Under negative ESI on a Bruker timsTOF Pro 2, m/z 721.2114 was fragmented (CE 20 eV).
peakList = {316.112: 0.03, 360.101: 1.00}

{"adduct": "[2M-H]-", "formula": "C19H20ClNO4", "fragments": "360.101 C19H19ClNO4-, 316.112 C18H19ClNO2-", "name": "2-chloro-4-({[(2,3-dihydro-1,4-benzodioxin-2-yl)methyl](ethyl)amino}methyl)benzoic acid", "smiles": "CCN(Cc1ccc(C(=O)O)c(Cl)c1)CC1COc2ccccc2O1"}
